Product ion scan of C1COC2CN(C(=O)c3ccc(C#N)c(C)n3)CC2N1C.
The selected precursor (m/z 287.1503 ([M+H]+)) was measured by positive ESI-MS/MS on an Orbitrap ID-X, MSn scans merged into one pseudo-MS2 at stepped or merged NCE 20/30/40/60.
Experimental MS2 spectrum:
mz <- c(135.0551, 287.1503, 212.0819, 163.0501, 58.0650, 90.0337, 76.0756, 63.0228, 126.0912, 117.0446, 114.0913, 86.0599, 98.0836, 82.0649, 174.0663, 108.0442)
intensity <- c(100, 68, 58, 56, 32, 32, 32, 32, 29, 25, 9, 8, 7, 6, 5, 5)
